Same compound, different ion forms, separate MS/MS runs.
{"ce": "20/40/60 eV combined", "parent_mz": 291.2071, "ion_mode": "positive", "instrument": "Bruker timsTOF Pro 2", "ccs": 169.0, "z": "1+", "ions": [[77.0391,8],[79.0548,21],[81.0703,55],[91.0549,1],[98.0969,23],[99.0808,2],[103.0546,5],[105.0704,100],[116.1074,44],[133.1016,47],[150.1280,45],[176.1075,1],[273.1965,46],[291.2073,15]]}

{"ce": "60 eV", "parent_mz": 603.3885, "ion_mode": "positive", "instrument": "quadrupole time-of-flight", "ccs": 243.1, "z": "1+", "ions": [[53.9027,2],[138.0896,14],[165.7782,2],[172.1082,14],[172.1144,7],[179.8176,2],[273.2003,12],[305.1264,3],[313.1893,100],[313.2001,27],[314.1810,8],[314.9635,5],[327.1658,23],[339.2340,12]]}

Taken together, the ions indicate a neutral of 290.1998 from 291.2071 as [M+H]+; 290.1996 from 603.3885 as [2M+Na]+.
Elemental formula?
C17H26N2O2
Assign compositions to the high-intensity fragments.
from the [M+H]+ precursor, 273.1965 C17H25N2O+; 150.1280 C10H16N+; 133.1016 C10H13+; 105.0704 C8H9+; 81.0703 C6H9+
Report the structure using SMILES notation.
Cc1cccc(C(C)CNC(=O)NCC2CCC(O)C2)c1
What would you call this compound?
3-[(3-hydroxycyclopentyl)methyl]-1-[2-(3-methylphenyl)propyl]urea
